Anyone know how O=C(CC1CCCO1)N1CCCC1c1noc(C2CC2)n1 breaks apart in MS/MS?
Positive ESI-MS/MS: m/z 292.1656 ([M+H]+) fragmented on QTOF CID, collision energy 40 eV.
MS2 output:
70.0652 / 1000
71.0493 / 276
112.0872 / 61
180.1147 / 43
Collision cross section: 167.9
